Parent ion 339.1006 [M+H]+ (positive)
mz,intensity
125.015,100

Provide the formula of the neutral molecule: C18H15ClN4O
Annotate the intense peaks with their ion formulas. 125.015 C7H6Cl+
Do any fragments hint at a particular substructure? 125.015 = chlorobenzyl
Structure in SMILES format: N#Cc1c2n(c3c(=O)n(Cc4ccccc4Cl)cnc13)CCCC2
Instrument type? Orbitrap ID-X
CE: NCE 45
